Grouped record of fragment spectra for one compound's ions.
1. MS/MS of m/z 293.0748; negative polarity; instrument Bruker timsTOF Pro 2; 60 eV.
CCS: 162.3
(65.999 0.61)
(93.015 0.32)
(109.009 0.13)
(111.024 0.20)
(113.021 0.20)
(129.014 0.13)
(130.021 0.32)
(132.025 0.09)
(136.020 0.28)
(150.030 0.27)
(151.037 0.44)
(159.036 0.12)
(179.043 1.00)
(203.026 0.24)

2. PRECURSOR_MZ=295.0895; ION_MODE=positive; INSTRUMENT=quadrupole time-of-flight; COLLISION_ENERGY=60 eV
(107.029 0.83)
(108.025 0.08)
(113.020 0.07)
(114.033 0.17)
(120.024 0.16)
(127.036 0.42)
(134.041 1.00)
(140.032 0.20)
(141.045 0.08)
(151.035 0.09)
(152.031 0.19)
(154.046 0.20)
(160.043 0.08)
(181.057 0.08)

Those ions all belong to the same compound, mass 294.0821 from 293.0748 as [M-H]-; 294.0822 from 295.0895 as [M+H]+.
1. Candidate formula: C14H12F2N2O3
2. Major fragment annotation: from the [M-H]- precursor, 203.026 C10H4FN2O2-; 179.043 C9H5F2N2-; 159.036 C9H4FN2-; 113.021 C6H3F2-
3. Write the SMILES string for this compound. O=C(OC1CCOC1)c1c[nH]nc1-c1c(F)cccc1F
